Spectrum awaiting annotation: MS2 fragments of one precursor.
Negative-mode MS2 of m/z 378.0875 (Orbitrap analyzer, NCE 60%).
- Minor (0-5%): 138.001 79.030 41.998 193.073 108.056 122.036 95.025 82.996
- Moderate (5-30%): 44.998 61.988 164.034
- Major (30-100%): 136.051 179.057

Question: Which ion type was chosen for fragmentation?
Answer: [M+HCOO]-
Question: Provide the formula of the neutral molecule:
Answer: C14H15N5O3S
Question: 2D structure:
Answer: Cn1c(=O)c2c(ncn2CC(=O)NCc2ccsc2)n(C)c1=O
